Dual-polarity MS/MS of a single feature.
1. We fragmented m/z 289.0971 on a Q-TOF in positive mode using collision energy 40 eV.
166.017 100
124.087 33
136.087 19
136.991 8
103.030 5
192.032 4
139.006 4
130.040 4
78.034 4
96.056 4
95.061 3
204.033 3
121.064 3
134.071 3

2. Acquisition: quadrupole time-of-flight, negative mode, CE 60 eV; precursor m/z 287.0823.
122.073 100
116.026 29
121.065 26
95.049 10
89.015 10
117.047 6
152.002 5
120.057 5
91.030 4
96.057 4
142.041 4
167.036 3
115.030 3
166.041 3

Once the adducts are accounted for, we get 288.0898 from 289.0971 as [M+H]+, 288.0896 from 287.0823 as [M-H]-.
Neutral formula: C13H13ClN6. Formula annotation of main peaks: from the [M-H]- precursor, 122.073 C6H8N3-, 121.065 C6H7N3-, 116.026 C6H2N3-, 95.049 C4H5N3-, 89.015 C5HN2-. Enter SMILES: Cc1nc(C2CCN(c3ncc(C#N)cc3Cl)C2)n[nH]1.
